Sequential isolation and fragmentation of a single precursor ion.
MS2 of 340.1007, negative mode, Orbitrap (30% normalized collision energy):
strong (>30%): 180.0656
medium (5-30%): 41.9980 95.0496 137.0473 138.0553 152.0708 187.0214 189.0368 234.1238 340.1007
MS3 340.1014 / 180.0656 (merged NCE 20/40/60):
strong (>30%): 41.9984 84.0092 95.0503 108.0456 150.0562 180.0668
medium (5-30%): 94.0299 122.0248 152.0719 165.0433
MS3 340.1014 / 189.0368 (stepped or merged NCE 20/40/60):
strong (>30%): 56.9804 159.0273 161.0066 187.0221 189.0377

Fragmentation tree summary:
C19H18NO3S-, minus C10H8S gives C9H10NO3-
C19H18NO3S-, minus C8H9NO2 gives C11H9OS-
{"adduct": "[M-H]-", "formula": "C19H19NO3S", "smiles": "Cc1oc(C)cc1C(=O)NCC(O)c1ccc(-c2ccsc2)cc1"}
